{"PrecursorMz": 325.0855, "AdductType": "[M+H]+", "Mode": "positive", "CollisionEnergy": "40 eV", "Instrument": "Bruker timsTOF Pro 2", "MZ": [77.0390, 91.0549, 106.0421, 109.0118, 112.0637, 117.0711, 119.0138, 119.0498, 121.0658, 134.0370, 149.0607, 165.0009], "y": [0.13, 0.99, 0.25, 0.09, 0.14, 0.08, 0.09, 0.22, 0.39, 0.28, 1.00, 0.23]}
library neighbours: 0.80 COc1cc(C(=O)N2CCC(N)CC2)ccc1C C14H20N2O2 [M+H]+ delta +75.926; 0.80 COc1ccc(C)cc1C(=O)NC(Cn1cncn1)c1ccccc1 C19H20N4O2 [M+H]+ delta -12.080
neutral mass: 324.0780
candidate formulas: C13H22FO2PS2 (-0.2 ppm), C14H16N2O5S (+0.7 ppm), C11H18Cl2N4O3 (+8.1 ppm); 89 CHNOPSFCl formulas within 10 ppm
formula: C14H16N2O5S
precursor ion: C14H17N2O5S+
fragments: 165.0009 C8H5O2S+; 149.0607 C9H9O2+; 134.0370 C8H6O2+; 121.0658 C8H9O+; 119.0498 C8H7O+; 112.0637 C5H8N2O+; 106.0421 C7H6O+; 91.0549 C7H7+
diagnostic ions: 77.0390 = phenyl
name: methyl 3-[(3,5-dimethyl-1,2-oxazol-4-yl)sulfamoyl]-2-methylbenzoate
smiles: S(=O)(=O)(Nc1c(C)noc1C)c1cccc(C(=O)OC)c1C
